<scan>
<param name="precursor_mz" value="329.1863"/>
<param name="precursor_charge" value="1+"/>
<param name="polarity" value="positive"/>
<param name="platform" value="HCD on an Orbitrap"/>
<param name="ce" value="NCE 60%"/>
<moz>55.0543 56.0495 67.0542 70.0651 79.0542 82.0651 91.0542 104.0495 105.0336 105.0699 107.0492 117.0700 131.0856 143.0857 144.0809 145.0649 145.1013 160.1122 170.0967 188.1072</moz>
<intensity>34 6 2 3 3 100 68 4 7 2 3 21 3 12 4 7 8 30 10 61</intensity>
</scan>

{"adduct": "[M+H]+", "precursor_ion": "C19H25N2O3+", "formula": "C19H24N2O3", "rdbe": "9", "groups": "amide; lactam; benzene ring", "smiles": "O=C(NCC1C2COCC12)C(c1ccccc1)N1CCCCC1=O"}
